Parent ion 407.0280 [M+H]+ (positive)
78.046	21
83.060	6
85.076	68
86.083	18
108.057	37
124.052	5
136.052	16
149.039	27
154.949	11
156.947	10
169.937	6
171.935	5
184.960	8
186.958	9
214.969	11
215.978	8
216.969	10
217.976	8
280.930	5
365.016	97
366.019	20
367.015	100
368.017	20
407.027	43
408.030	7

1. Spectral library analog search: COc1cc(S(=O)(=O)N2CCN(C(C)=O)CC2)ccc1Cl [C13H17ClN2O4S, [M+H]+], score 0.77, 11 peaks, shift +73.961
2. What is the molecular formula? C14H19BrN2O5S
3. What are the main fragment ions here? 365.016 C12H18BrN2O4S+, 108.057 C7H8O+, 85.076 C4H9N2+
4. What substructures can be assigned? amide, methoxy, sulfonamide, benzene ring, piperazine, aryl bromide
5. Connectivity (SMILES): COc1cc(S(=O)(=O)N2CCN(C(C)=O)CC2)c(OC)cc1Br
6. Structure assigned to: 1-[4-(4-bromo-2,5-dimethoxybenzenesulfonyl)piperazin-1-yl]ethan-1-one
7. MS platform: Bruker timsTOF Pro 2
8. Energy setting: stepped 20/40/60 eV
9. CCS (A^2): 184.8
